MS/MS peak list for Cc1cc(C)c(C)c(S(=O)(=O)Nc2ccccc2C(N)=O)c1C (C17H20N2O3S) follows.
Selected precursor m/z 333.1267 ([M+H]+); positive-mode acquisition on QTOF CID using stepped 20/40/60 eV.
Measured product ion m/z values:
strong (>30%): 119.036 133.102 252.138
medium (5-30%): 65.041 105.067 105.070 115.054 117.073 135.053 136.055 166.080 223.104 236.103 236.110 237.112 316.095
